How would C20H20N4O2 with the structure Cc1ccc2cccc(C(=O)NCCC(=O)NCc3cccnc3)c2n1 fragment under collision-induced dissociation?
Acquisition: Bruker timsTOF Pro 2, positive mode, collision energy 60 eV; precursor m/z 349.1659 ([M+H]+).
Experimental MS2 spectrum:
#m/z (Th),Abundance,assignment
115.0548,100,
142.0657,91,C10H8N+
170.0606,73,C11H8NO+
92.0496,6,C6H6N+
141.0575,5,C10H7N+
140.0500,5,C10H6N+
169.0774,4,C11H9N2+
89.0389,3,
CCS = 181.4
